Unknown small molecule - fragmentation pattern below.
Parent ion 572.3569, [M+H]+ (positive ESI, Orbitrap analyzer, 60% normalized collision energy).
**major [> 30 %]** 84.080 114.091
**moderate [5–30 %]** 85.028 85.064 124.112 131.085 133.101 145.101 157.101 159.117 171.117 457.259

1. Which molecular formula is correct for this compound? C33H49NO7
2. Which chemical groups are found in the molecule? alcohol, secondary amine, glycoside, benzene ring, piperidine
3. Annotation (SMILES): C1(C)CNC(C(C)c2ccc3c(c2C)CC2C3CC=C3CC(OC4OC(CO)C(O)C(O)C4O)CCC32C)C(O)C1
4. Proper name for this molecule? Veratrosine
5. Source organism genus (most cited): Veratrum
